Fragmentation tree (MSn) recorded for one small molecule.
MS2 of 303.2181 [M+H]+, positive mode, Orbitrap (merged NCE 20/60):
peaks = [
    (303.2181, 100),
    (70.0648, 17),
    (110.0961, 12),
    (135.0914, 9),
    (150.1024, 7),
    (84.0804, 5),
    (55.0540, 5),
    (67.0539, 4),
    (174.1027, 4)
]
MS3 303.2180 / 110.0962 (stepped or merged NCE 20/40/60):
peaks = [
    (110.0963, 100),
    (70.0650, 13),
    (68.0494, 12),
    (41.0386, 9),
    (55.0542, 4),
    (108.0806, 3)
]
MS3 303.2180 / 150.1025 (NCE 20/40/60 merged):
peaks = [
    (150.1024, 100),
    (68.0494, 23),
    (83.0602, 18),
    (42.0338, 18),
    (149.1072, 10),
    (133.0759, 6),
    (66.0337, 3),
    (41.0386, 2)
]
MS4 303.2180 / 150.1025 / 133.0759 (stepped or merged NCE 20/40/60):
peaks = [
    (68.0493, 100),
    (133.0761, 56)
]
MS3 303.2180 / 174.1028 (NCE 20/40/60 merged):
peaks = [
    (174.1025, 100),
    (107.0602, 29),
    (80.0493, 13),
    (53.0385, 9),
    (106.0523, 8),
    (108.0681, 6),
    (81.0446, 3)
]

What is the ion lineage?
C17H27N4O+, minus C10H15N3O gives C7H12N+
C17H27N4O+, minus C9H15NO gives C8H12N3+, minus H3N gives C8H9N2+
C17H27N4O+, minus C7H15NO gives C10H12N3+
formula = C17H26N4O
name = 2-cyclopropyl-6-methyl-N-[1-(oxan-4-yl)pyrrolidin-3-yl]pyrimidin-4-amine
smiles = Cc1cc(NC2CCN(C3CCOCC3)C2)nc(C2CC2)n1
